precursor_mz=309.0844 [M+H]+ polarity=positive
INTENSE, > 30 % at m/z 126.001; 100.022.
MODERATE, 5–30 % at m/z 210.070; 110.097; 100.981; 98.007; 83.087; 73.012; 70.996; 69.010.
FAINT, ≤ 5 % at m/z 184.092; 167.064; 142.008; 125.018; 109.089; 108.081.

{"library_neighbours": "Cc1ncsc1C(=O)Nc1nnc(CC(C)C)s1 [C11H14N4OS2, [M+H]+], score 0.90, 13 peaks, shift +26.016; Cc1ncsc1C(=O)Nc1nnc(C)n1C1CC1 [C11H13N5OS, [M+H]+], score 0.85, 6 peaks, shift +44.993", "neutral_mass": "308.0766", "candidate_formulas": "C13H8N8O2 (+0.3 ppm), C13H16N4OS2 (+1.9 ppm), C12H12N4O6 (+4.7 ppm), C13H10F6N2 (+7.5 ppm); 68 CHNOPSFCl formulas within 10 ppm", "formula": "C13H16N4OS2", "precursor_ion": "C13H17N4OS2+", "fragments": "210.070 C9H12N3OS+, 126.001 C5H4NOS+, 100.022 C4H6NS+, 98.007 C4H4NS+, 83.087 C6H11+", "smiles": "Cc1ncsc1C(=O)Nc1nnc(CC2CCCC2)s1", "instrument": "Bruker timsTOF Pro 2", "collision_energy": "60 eV", "ccs": "178.0"}
